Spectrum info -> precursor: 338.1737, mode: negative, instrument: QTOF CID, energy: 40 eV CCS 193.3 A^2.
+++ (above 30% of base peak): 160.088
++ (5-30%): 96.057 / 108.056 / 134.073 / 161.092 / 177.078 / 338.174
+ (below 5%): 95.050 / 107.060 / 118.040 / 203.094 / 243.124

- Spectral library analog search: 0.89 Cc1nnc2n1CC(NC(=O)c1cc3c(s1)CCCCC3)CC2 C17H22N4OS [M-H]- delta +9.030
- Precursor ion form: [M-H]-
- Neutral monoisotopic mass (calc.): 339.1808
- Which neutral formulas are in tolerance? C17H21N7O (+0.6 ppm), C16H31ClFNOS (+3.2 ppm), C16H34ClNS2 (-3.4 ppm), C12H21F4N7 (+4.5 ppm), C14H27F2N3O2S (+5.2 ppm); 32 CHNOPSFCl formulas within 10 ppm
- Which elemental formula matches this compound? C17H21N7O
- Product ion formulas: 177.078 C8H9N4O-; 160.088 C9H10N3-; 134.073 C7H8N3-; 108.056 C5H6N3-; 96.057 C4H6N3-
- What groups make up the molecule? amide, pyridine, pyrazole
- Candidate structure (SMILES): c12ncc(C(=O)NC3CCc4nnc(C)n4C3)cc1cnn2C(C)C
